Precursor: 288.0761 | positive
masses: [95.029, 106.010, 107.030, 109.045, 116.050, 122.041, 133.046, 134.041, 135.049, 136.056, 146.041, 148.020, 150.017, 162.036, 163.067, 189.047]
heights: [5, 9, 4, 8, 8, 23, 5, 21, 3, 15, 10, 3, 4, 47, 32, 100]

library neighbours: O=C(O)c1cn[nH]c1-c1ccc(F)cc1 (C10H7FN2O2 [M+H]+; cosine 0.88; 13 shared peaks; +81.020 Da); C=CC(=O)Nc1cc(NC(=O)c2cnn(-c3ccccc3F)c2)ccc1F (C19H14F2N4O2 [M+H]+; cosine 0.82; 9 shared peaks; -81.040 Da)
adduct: [M+H]+
formula: C12H9F4N3O
fragments: 189.047 C10H6FN2O+, 109.045 C7H6F+, 106.010 C3H2F2NO+, 95.029 C6H4F+
groups: amide, benzene ring, pyrazole, trifluoromethyl, aryl fluoride
smiles: c1cc(F)ccc1-c1n[nH]cc1C(=O)NCC(F)(F)F
instrument: Bruker timsTOF Pro 2
collision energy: 40 eV
ccs: 160.9
